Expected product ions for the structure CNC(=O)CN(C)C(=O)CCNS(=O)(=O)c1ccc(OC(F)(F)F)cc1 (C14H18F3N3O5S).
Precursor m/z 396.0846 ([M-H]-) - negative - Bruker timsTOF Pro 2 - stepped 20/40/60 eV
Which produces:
{"mzs": [84.9907,101.0721,110.0414,176.0331,239.9949,396.0852],
 "intensities": [128,75,23,33,1000,96]}
